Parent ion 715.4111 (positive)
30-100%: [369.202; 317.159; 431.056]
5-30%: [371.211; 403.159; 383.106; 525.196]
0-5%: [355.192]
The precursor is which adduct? [2M+Na]+. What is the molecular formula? C17H26N6O2. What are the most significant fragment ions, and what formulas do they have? 369.202 C17H26N6NaO2+. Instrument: Bruker timsTOF Pro 2. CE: 40 eV. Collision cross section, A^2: 246.7.
